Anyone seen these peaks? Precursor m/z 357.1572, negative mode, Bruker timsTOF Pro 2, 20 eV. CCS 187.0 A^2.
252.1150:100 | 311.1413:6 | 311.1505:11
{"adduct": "[M+HCOO]-", "candidate_formulas": "C17H20N4O2 (+1.2 ppm), C10H17FN10O (+6.1 ppm), C13H26ClFN2O3 (-8.3 ppm); 32 CHNOPSFCl formulas within 10 ppm", "formula": "C17H20N4O2", "smiles": "C1CN(c2ccnc(-c3ccccc3)n2)CC(O)(CC(N)=O)C1"}
